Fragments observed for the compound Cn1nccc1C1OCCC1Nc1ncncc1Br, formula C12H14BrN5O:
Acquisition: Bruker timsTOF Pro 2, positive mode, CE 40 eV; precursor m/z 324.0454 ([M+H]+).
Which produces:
strong (>30%): 173.9663 151.0869 133.0765 95.0614
medium (5-30%): 226.1090 174.0910 123.0562 121.0766
Collision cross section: 164.5
